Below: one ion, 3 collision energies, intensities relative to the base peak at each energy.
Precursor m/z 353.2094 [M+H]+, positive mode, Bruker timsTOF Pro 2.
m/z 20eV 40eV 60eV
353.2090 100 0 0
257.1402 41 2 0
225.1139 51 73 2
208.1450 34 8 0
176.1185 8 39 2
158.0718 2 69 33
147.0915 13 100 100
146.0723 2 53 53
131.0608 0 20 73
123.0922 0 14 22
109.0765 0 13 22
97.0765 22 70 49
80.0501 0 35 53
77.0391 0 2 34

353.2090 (C19H25N6O+) rules the low-energy spectrum, and 147.0915 (C9H11N2+) rules the high-energy one.
{"formula": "C19H24N6O", "smiles": "COC1CC(c2nc(C)c(C)[nH]2)N(Cc2nncn2-c2ccccc2)C1"}
